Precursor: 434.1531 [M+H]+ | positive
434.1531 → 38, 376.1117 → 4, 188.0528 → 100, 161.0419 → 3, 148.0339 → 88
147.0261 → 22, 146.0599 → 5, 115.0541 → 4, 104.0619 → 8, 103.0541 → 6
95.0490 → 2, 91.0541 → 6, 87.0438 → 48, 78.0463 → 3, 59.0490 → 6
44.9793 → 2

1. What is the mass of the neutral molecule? 433.1460
2. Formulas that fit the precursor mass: C24H23N3O3S (-0.4 ppm), C16H27N5O5S2 (+1.1 ppm), C17H23N9OS2 (-2.0 ppm), C19H18F3N7O2 (-3.7 ppm); 98 CHNOPSFCl formulas within 5 ppm
3. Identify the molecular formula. C24H23N3O3S
4. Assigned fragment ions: 376.1117 C21H18N3O2S+, 188.0528 C11H10NS+, 91.0541 C7H7+, 87.0438 C4H7O2+, 59.0490 C3H7O+
5. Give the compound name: PHT-7.3
6. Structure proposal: Cc1ccc(-c2csc(Cn3nc(CC4OCCCO4)c4ccccc4c3=O)n2)cc1
7. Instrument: Orbitrap ID-X, MSn scans merged into one pseudo-MS2
8. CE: merged NCE 20/40/45/60
